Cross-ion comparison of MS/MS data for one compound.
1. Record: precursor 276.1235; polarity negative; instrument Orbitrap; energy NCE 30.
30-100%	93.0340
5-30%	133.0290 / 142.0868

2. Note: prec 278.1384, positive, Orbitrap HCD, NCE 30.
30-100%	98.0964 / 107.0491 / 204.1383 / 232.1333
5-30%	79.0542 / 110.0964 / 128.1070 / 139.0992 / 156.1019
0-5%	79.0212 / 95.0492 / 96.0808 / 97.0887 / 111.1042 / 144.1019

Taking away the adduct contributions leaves 277.1308 from 276.1235 as [M-H]-, 277.1311 from 278.1384 as [M+H]+.
- Which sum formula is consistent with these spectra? C15H19NO4
- Annotate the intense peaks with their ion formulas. from the [M-H]- precursor, 142.0868 C7H12NO2-, 133.0290 C8H5O2-, 93.0340 C6H5O-
- What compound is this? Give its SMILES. CC1CCCN(C(=O)COc2ccccc2)C1C(=O)O
